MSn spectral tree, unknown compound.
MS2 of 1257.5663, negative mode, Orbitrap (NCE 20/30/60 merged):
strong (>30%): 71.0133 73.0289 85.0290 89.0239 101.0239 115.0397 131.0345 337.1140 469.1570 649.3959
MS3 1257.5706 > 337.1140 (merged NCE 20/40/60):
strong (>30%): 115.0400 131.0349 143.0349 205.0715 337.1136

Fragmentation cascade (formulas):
C58H94ClO27- -(C45H73ClO17)-> C13H21O10-
Adduct	[M+Cl]-
Formula	C58H94O27
Class	Prenol lipids
Smiles	C1(O)C(O)C(CO)OC(OC(=O)C23CCC(C)(C)CC2C2=CCC4C5(C)CC(O)C(OC6OC(CO)C(O)C(O)C6O)C(C)(CO)C5CCC4(C)C2(C)CC3)C1OC1OC(C)C(OC2OCC(O)C(O)C2O)C(OC2OCC(O)(CO)C2O)C1O
Main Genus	Polygala
